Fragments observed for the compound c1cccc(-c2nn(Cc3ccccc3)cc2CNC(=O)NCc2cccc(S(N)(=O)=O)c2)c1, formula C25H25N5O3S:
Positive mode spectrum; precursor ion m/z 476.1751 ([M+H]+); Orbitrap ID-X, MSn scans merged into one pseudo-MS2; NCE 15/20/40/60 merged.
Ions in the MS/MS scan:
"51.0229","2" "63.0229","2" "65.0385","21" "91.0541","100" [C7H7+] "157.0761","4" [C10H9N2+] "235.1231","49" [C16H15N2+] "247.1232","4" [C17H15N2+] "476.1750","4" [C25H26N5O3S+]
